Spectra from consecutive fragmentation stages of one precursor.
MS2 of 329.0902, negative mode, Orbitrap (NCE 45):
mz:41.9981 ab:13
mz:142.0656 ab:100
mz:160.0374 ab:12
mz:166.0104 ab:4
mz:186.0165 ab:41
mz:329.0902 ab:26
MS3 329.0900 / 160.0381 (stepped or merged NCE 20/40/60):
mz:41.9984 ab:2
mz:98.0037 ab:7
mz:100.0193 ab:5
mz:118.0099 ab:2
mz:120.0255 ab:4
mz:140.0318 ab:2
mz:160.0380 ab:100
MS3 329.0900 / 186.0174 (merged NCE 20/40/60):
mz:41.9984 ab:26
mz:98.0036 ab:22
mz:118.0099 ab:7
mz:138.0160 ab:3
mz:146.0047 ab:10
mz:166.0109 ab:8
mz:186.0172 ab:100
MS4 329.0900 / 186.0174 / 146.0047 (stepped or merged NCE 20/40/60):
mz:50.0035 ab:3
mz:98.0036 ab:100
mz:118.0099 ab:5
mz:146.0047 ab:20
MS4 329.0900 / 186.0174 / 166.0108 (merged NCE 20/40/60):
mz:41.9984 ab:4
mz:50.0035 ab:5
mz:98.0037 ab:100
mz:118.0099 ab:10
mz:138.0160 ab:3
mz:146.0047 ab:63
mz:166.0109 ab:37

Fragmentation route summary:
C18H12F3N2O-, minus C11H7NO gives C7H5F3N-
C18H12F3N2O-, minus C10H9N gives C8H3F3NO-, minus F2H2 gives C8HFNO-
C18H12F3N2O-, minus C10H9N gives C8H3F3NO-, minus FH gives C8H2F2NO-
Question: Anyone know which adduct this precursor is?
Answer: [M-H]-
Question: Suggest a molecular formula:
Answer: C18H13F3N2O
Question: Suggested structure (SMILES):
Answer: Cc1nc2ccccc2cc1C(=O)Nc1ccc(C(F)(F)F)cc1
Question: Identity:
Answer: 2-methyl-N-[4-(trifluoromethyl)phenyl]-3-quinolinecarboxamide
